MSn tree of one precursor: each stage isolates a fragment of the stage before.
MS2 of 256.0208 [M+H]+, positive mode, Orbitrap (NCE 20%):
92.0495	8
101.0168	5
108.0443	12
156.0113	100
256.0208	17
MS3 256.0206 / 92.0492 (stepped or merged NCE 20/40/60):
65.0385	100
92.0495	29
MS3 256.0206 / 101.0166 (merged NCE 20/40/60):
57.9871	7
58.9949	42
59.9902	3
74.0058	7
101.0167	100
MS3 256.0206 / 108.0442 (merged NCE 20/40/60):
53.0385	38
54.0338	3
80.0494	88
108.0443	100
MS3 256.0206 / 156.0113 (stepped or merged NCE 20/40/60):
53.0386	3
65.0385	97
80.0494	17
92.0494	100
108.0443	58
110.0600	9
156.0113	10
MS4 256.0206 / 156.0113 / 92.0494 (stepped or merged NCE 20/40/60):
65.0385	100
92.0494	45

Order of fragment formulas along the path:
C9H10N3O2S2+, minus C3H4N2O2S2 gives C6H6N+
C9H10N3O2S2+, minus C6H5NO2S gives C3H5N2S+
C9H10N3O2S2+, minus C3H4N2S gives C6H6NO2S+, minus O2S gives C6H6N+
Q: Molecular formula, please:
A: C9H9N3O2S2
Q: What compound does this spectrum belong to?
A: sulfathiazole
Q: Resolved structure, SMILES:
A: Nc1ccc(S(=O)(=O)Nc2nccs2)cc1
